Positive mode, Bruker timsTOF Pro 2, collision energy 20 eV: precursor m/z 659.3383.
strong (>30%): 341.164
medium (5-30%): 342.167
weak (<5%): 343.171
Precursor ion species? [2M+Na]+. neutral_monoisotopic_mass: 318.1744. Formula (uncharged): C18H23FN2O2. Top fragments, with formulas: 341.164 C18H23FN2NaO2+.
